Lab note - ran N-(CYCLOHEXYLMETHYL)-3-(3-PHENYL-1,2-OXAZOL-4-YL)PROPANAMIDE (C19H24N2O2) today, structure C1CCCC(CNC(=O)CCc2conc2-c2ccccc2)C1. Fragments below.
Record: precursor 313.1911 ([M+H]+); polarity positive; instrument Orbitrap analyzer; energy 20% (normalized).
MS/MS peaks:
intermediate: 182.154, 158.060 [C10H8NO+], 132.081 [C9H10N+], 97.101 [C7H13+], 271.181 [C17H23N2O+]
dominant: 313.191 [C19H25N2O2+], 269.201 [C18H25N2+], 200.070 [C12H10NO2+]
